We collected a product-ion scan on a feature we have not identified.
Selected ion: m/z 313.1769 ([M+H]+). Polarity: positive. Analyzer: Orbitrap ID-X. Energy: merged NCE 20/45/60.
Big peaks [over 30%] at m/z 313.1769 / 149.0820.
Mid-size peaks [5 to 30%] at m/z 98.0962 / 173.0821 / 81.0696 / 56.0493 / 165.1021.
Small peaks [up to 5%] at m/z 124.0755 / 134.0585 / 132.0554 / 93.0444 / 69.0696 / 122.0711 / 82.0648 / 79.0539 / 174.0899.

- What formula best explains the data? C16H20N6O
- Structural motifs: amide; nitrile; piperidine; pyrimidine
- What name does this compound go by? Tofacitinib
- Assigned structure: CC1CCN(C(=O)CC#N)CC1N(C)c1ncnc2[nH]ccc12
